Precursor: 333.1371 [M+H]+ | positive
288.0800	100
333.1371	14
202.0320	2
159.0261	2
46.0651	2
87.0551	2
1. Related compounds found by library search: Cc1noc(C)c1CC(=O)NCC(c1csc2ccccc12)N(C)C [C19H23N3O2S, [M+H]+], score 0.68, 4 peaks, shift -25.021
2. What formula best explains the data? C16H20N4O2S
3. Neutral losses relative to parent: C2H7N (dimethylamine or ethylamine) to 288.0800
4. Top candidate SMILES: CN(C)C(CNC(=O)N1CCNC1=O)c1csc2ccccc12
5. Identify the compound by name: N-[2-(1-benzothiophen-3-yl)-2-(dimethylamino)ethyl]-2-oxoimidazolidine-1-carboxamide
6. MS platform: Orbitrap ID-X
7. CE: NCE 15
